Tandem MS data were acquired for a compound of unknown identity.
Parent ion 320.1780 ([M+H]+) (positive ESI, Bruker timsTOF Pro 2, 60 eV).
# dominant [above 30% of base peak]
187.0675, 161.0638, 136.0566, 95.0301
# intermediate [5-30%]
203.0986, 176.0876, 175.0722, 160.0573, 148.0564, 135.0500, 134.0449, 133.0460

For [M+H]+ the neutral molecule weighs 320.1780 - 1.0073 = 319.1707.
Candidates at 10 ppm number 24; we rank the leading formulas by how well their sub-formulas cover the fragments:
C17H22FN3O2 +3.5 ppm, 95%
C10H19F2N9O +8.3 ppm, 86%
C22H22FN -9.1 ppm, 80%
Looks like C17H22FN3O2 is the answer: fragments fit, +3.5 ppm, RDBE 8.
How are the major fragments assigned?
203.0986 C12H12FN2+, loss of C5H11NO2
187.0675 C11H8FN2+, loss of C6H15NO2
160.0573 C10H7FN+, loss of C7H16N2O2
95.0301 C6H4F+, loss of C11H19N3O2
The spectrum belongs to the C17H22FN3O2 compound Cc1c(C(C)NC(=O)COC(C)C)cnn1-c1ccc(F)cc1.
